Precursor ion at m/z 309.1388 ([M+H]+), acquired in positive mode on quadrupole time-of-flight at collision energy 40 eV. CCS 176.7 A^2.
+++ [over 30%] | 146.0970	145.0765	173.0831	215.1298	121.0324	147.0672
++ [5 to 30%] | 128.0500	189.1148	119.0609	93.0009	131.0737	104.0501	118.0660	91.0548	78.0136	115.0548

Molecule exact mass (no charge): 308.1307
Candidate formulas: C11H21FN4O3S (-1.0 ppm), C14H20N4O2S (+2.7 ppm), C13H22ClF5 (-4.9 ppm); 35 CHNOPSFCl formulas within 10 ppm
Elemental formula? C14H20N4O2S
Q: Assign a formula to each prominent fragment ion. 215.1298 C12H15N4+, 173.0831 C9H9N4+, 121.0324 C4H9O2S+
Structure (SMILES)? CCS(=O)(=O)CCn1nnc(-c2ccc(C(C)C)cc2)n1
